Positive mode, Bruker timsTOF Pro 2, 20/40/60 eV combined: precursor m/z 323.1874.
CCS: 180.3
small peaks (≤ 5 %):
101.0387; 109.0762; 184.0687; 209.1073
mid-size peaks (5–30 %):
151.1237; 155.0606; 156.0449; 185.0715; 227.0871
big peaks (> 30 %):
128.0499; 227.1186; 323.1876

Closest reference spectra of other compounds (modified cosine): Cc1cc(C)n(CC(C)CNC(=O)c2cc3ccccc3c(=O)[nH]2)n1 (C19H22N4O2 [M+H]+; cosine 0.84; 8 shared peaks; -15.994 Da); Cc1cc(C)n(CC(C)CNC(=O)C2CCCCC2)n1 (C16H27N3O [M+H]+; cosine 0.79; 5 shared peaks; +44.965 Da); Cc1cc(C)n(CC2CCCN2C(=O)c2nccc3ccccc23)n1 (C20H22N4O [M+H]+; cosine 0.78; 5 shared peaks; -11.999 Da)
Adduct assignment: [M+H]+
Candidate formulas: C16H31FOS2 (+0.3 ppm), C19H22N4O (+2.4 ppm), C19H30S2 (+3.8 ppm); 25 CHNOPSFCl formulas within 10 ppm
What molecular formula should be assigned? C19H22N4O
Can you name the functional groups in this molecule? amide, benzene ring, pyridine, pyrazole
Elucidated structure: Cc1cc(C)n(CC(C)CNC(=O)c2ccc3ccccc3n2)n1
